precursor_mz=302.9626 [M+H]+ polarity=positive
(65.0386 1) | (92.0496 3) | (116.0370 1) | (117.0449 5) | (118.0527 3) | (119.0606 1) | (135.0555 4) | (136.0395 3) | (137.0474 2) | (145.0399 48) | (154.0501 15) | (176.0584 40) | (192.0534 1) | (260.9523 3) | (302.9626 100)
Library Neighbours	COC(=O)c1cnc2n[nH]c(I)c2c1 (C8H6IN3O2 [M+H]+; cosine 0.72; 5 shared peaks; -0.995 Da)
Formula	C9H7IN2O2
Neutral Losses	I (an iodine radical) to 176.0584
Smiles	COC(=O)c1ccc2ncc(I)n2c1
Instrument	Orbitrap ID-X
Collision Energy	stepped or merged NCE 20/45/60
